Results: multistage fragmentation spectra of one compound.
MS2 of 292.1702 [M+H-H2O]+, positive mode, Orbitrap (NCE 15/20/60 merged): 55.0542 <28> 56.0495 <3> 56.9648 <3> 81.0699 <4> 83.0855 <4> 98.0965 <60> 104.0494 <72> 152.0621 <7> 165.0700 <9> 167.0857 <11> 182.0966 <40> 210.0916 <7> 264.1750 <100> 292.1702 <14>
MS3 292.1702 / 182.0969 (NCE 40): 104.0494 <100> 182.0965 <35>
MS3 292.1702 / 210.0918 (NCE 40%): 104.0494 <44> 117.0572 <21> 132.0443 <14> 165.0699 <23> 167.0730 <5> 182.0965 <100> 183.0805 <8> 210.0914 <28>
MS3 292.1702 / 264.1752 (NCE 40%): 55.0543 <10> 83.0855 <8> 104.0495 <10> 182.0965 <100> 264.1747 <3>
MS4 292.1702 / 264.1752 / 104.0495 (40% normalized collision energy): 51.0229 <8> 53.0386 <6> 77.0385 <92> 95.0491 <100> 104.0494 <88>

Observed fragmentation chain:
C20H22NO+, minus C7H10O gives C13H12N+
C20H22NO+, minus C6H10 gives C14H12NO+
C20H22NO+, minus CO gives C19H22N+, minus C12H16 gives C7H6N+
1. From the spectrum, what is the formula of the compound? C20H23NO2
2. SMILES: O=C(NC1CCCCC1)C(O)(c1ccccc1)c1ccccc1
3. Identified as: Benzenamine, N-cyclohexyl-alpha-hydroxy-alpha-phenyl-
